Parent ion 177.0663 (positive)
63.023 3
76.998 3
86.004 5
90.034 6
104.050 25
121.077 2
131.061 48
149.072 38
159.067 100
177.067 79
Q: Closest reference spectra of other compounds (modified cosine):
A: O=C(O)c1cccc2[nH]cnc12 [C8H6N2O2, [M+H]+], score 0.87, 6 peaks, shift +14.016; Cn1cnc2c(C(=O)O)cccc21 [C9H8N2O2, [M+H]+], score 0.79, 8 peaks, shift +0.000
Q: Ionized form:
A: [M+H]+
Q: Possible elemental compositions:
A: C9H8N2O2 (+2.5 ppm), C6H9FN2O3 (-4.0 ppm)
Q: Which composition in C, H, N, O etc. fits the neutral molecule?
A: C9H8N2O2
Q: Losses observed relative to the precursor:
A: CO (carbon monoxide) to 149.072; CH2O2 (formic acid (or H2O + CO)) to 131.061
Q: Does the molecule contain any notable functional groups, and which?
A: carboxylic acid, benzene ring, imidazole
Q: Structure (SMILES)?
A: Cc1nc2c(C(=O)O)cccc2[nH]1
Q: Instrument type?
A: Orbitrap ID-X
Q: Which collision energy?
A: NCE 45%
